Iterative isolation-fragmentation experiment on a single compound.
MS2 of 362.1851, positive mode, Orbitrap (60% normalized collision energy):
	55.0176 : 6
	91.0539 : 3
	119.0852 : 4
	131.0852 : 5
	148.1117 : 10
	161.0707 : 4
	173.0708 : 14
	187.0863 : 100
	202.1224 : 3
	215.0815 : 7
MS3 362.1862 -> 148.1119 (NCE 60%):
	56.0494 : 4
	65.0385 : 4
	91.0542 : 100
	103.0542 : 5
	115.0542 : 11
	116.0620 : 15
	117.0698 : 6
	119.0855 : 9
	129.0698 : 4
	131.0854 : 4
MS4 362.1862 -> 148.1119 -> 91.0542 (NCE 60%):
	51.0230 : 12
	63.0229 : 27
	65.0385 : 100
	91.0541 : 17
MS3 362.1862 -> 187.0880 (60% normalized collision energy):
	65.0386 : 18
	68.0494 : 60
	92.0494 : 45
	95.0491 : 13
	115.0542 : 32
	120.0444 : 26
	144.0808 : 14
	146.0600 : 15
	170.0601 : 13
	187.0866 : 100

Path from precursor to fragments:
C22H24N3O2+ -(C12H10N2O2)-> C10H14N+ -(C3H7N)-> C7H7+
C22H24N3O2+ -(C11H13NO)-> C11H11N2O+
Question: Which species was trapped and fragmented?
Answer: [M+H]+
Question: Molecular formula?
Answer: C22H23N3O2
Question: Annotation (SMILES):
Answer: CC1CN(C(=O)CCCc2nc3ccccc3c(=O)[nH]2)Cc2ccccc21
